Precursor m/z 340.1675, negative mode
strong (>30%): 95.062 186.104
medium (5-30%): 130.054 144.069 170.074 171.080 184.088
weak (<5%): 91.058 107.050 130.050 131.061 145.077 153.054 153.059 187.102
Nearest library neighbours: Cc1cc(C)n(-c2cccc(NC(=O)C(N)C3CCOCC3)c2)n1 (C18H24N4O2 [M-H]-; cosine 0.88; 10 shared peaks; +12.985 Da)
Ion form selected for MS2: [M-H]-
Predicted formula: C19H23N3O3
Which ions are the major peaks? 186.104 C11H12N3-; 170.074 C10H8N3-; 95.062 C5H7N2-
Top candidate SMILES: Cc1cc(C)n(-c2cccc(NC(=O)C3CCC(C(=O)O)CC3)c2)n1
MS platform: Bruker timsTOF Pro 2
Collision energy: 60 eV
CCS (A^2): 204.0
